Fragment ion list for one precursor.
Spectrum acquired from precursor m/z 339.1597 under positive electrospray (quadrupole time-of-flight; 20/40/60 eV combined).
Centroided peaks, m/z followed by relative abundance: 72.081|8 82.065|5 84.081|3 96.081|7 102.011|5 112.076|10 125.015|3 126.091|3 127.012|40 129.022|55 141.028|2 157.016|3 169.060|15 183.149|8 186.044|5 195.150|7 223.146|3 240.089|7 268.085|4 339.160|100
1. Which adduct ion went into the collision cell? [M+H]+
2. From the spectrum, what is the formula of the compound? C16H23ClN4O2
3. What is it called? 2-(4-chloro-5-methyl-1H-pyrazol-1-yl)-1-[4-(pyrrolidine-1-carbonyl)piperidin-1-yl]ethan-1-one
4. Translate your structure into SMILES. Clc1cnn(CC(=O)N2CCC(C(=O)N3CCCC3)CC2)c1C
